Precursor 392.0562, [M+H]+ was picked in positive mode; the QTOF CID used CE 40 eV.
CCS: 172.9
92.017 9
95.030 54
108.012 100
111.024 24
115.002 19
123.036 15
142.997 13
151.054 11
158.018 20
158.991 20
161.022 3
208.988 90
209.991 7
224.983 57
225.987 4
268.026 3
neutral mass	391.0483
formula	C11H16F3N3O5S2
fragments	268.026 C9H9F3NO3S+, 224.983 C7H4F3O3S+, 151.054 C4H11N2O2S+, 108.012 C2H6NO2S+, 92.017 C2H6NOS+
smiles	CN(C)S(=O)(=O)NCCNS(=O)(=O)c1ccccc1OC(F)(F)F
